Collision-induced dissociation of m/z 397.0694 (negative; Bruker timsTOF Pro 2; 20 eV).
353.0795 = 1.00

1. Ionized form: [M-H]-
2. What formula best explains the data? C17H19FN2O4S2
3. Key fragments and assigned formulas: 353.0795 C16H18FN2O2S2-
4. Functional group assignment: carboxylic acid; tertiary amine; sulfonamide; benzene ring; piperidine; thiophene; aryl fluoride
5. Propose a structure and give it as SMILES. O=C(O)C(c1ccccc1F)N1CCC(NS(=O)(=O)c2cccs2)CC1
